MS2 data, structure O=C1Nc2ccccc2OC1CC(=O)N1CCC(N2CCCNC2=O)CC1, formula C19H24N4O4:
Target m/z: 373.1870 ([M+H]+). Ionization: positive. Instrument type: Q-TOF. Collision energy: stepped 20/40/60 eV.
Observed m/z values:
184.1451 100 C9H18N3O+
373.1872 42 C19H25N4O4+
148.0400 39 C8H6NO2+
120.0452 37 C7H6NO+
190.0505 12 C10H8NO3+
101.0718 12 C4H9N2O+
84.0820 12 C5H10N+
167.1185 4 C9H15N2O+
139.0873 3 C7H11N2O+
